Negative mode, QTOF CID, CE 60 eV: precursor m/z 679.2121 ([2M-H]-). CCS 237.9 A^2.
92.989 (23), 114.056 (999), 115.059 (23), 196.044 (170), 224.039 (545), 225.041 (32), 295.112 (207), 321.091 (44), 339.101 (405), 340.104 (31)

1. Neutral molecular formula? C15H20N2O5S
2. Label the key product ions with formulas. 295.112 C14H19N2O3S-; 224.039 C10H10NO3S-; 196.044 C9H10NO2S-; 114.056 C5H8NO2-
3. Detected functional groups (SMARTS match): carboxylic acid, amide, sulfonamide, benzene ring, pyrrolidine
4. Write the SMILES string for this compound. CNS(=O)(=O)c1ccc(CCC(=O)N2CCCC2C(=O)O)cc1
